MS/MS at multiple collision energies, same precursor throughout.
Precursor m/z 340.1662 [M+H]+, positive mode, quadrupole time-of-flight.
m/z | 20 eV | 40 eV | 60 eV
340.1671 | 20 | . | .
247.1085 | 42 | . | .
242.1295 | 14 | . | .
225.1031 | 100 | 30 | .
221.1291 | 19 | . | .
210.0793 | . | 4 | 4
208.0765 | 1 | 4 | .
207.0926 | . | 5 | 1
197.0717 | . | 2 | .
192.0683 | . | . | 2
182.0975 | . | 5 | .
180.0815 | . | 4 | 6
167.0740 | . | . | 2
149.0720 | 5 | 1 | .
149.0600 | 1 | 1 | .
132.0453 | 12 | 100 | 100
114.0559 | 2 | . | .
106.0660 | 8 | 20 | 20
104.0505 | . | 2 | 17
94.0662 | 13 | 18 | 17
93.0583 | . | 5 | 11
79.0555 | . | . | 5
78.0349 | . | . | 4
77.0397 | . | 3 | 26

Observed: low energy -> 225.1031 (C14H13N2O+) base peak; high energy -> 132.0453 (C8H6NO+) base peak.
- Assign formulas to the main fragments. 247.1085 C13H15N2O3+, 242.1295 C14H16N3O+, 225.1031 C14H13N2O+, 221.1291 C12H17N2O2+, 132.0453 C8H6NO+, 106.0660 C7H8N+, 104.0505 C7H6N+, 94.0662 C6H8N+
- State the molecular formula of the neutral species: C19H21N3O3
- Putative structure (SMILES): O=C(Nc1ccccc1)Nc1cccc(CNC(=O)C2CCOC2)c1
